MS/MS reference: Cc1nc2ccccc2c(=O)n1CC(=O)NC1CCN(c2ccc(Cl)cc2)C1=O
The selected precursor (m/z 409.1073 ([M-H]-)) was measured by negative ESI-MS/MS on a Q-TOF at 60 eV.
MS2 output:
141.047(0.02) 145.041(0.02)(C8H5N2O-) 158.049(0.12) 159.057(1.00)(C9H7N2O-) 171.057(0.15)(C10H7N2O-) 173.072(0.05)(C10H9N2O-) 199.051(0.24)(C11H7N2O2-)
